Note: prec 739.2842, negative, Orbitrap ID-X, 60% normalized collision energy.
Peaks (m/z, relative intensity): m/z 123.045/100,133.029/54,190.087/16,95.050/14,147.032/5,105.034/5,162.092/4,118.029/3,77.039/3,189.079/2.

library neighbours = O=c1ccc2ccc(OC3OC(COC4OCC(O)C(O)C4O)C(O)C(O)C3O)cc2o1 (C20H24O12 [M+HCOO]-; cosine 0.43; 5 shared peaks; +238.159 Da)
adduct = [M-H]-
formula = C37H48N4O8S2
fragments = 190.087 C11H12NO2-; 133.029 C8H5O2-; 95.050 C6H7O-
smiles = O=C(O)C(CC)NC(=O)C(NC(=O)COc1cc2c(cc1SC)N(c1ccccc1)CC(CCCC)(CCCC)NS2(=O)=O)c1ccc(O)cc1
name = Odevixibat
